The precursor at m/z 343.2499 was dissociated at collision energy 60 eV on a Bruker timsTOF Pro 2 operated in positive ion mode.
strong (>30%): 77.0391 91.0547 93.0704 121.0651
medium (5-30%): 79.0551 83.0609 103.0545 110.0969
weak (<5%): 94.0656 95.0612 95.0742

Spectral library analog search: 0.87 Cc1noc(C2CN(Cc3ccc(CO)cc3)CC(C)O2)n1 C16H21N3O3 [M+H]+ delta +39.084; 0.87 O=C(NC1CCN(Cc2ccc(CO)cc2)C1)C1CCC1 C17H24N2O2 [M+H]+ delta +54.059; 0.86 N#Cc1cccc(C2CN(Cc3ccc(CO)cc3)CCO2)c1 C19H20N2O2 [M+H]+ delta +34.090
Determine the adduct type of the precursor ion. [M+H]+
Possible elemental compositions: C12H32ClFN8 (+1.1 ppm), C20H30N4O (+1.9 ppm), C20H38S2 (+3.3 ppm), C20H35FOS (+9.8 ppm); 14 CHNOPSFCl formulas within 10 ppm
Molecular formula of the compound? C20H30N4O
Top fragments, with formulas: 121.0651 C8H9O+; 93.0704 C7H9+; 91.0547 C7H7+; 83.0609 C4H7N2+; 77.0391 C6H5+
Structure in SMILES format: CN(Cc1ccc(CO)cc1)CC1CCCN(C)C1c1cncn1C
